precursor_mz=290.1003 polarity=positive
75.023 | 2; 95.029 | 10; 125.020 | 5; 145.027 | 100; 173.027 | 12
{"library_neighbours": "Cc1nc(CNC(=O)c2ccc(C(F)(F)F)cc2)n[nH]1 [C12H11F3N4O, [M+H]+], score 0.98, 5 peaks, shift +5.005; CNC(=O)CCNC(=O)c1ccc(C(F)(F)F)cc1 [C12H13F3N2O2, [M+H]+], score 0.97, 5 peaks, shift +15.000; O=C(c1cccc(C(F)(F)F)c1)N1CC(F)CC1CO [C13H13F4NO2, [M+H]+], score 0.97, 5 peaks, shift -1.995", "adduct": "[M+H]+", "formula": "C13H14F3NO3", "fragments": "145.027 C7H4F3+; 125.020 C7H3F2+", "smiles": "N(C(=O)c1ccc(C(F)(F)F)cc1)C(C)(C)C(=O)OC", "instrument": "Bruker timsTOF Pro 2", "collision_energy": "60 eV", "ccs": "160.7"}
